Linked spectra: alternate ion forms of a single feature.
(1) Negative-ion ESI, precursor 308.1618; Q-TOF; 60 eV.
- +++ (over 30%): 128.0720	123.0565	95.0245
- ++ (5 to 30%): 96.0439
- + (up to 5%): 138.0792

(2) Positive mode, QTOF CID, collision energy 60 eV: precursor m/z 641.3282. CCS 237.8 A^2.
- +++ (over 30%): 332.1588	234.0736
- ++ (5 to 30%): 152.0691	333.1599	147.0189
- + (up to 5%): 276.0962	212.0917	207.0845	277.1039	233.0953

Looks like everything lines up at 309.1691 from 308.1618 as [M-H]-; 309.1695 from 641.3282 as [2M+Na]+ neutral.
Suggest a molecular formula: C15H23N3O4
Main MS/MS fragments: from the [2M+Na]+ precursor, 332.1588 C15H23N3NaO4+; 276.0962 C11H15N3NaO4+; 152.0691 C6H11NNaO2+; 147.0189 C7H3N2O2+
Candidate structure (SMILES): CC1(C(=O)O)CCN(C(=O)CCc2nc(C(C)(C)C)no2)C1
Identify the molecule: 1-[3-(3-tert-butyl-1,2,4-oxadiazol-5-yl)propanoyl]-3-methylpyrrolidine-3-carboxylic acid
